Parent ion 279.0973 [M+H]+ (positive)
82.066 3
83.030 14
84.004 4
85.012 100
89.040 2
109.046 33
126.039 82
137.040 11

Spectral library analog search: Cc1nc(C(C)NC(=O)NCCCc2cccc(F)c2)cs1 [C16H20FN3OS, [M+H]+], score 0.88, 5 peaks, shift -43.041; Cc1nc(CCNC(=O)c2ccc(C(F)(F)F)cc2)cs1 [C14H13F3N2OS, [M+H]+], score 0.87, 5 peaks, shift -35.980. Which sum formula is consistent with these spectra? C14H15FN2OS. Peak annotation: 137.040 C8H6FO+; 109.046 C7H6F+. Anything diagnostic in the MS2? 109.046 = fluorobenzyl. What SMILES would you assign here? c1sc(C)nc1C(C)NC(=O)c1cc(C)ccc1F. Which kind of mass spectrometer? Bruker timsTOF Pro 2. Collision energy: 60 eV.
